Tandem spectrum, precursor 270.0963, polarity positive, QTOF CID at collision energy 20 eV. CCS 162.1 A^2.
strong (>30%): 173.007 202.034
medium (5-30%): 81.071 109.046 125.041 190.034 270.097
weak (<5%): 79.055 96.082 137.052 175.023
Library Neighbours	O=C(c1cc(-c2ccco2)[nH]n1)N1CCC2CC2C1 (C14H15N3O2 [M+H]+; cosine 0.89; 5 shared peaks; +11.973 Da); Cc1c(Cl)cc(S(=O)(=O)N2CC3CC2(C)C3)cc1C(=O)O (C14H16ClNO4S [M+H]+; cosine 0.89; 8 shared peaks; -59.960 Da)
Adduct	[M+H-H2O]+
Formula	C13H18FNO3S
Smiles	Cc1ccc(S(=O)(=O)NCC2CCCC2O)c(F)c1
